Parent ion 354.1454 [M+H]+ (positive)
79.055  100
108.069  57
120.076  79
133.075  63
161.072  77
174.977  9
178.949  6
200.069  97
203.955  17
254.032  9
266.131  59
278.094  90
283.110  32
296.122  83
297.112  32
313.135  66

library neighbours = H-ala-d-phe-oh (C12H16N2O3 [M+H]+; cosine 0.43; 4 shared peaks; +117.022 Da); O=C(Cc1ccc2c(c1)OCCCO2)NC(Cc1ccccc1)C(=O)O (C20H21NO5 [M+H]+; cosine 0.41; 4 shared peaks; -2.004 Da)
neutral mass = 353.1376
formula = C19H19N3O4
smiles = c1c(C(=O)NCc2ccc(C(=O)O)cc2)ccc2c1NC(=O)CCN2C
instrument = Bruker timsTOF Pro 2
collision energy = 40 eV
ccs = 216.6
